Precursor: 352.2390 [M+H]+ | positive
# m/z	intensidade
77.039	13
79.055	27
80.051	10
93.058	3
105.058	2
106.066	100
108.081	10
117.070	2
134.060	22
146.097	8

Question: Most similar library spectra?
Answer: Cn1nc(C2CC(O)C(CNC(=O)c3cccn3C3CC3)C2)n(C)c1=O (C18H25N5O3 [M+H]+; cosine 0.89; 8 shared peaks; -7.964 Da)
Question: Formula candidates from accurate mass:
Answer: C22H29N3O (+1.9 ppm), C12H30FN9S (-3.3 ppm), C14H33N5O3S (+3.7 ppm), C17H35FNO3P (-6.1 ppm); 17 CHNOPSFCl formulas within 10 ppm
Question: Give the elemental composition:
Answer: C22H29N3O
Question: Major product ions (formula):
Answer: 134.060 C8H8NO+; 106.066 C7H8N+; 80.051 C5H6N+; 79.055 C6H7+; 77.039 C6H5+
Question: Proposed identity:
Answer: 2-cyclopropyl-N-[3-methyl-2-(1,2,3,4-tetrahydroisoquinolin-2-yl)butyl]-1H-pyrrole-3-carboxamide
Question: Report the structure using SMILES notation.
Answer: c1(C2CC2)[nH]ccc1C(=O)NCC(C(C)C)N1CCc2ccccc2C1
Question: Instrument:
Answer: Bruker timsTOF Pro 2
Question: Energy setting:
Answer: 60 eV
Question: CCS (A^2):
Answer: 189.4
